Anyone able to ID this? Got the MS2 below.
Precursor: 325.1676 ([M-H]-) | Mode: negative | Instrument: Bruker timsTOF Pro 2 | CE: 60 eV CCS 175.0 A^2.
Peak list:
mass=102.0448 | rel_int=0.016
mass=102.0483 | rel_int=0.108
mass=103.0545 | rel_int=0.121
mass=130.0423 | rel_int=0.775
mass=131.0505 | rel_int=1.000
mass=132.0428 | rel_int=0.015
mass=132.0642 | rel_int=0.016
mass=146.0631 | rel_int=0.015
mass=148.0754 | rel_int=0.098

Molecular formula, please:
C18H22N4O2
Groups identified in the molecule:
phenol; aniline nitrogen; urea; benzene ring; pyridine
Which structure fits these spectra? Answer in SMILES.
CN(C)c1cccc(CNC(=O)NC2CCc3c(O)cccc32)n1
